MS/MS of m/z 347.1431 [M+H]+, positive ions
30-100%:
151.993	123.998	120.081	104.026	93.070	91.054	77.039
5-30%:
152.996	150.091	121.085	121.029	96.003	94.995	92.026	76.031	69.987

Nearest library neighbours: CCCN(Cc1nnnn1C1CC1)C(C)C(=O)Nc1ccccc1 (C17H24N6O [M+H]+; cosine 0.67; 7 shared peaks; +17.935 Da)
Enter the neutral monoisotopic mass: 346.1351
Formulas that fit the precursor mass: C18H22N2O3S (+2.1 ppm), C15H29ClF2S2 (-2.6 ppm), C12H27ClN2O5S (+8.4 ppm); 79 CHNOPSFCl formulas within 10 ppm
Which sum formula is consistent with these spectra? C18H22N2O3S
Write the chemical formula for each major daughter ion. 151.993 C7H4O2S+; 150.091 C9H12NO+; 123.998 C6H4OS+; 120.081 C8H10N+; 104.026 C7H4O+; 96.003 C5H4S+; 91.054 C7H7+; 77.039 C6H5+
Proposed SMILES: O=C(c1ccc(S(C)=O)cc1)N(C)Cc1ncc(C)c(OC)c1C
MS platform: Bruker timsTOF Pro 2
Which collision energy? 60 eV
Collision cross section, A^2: 189.3
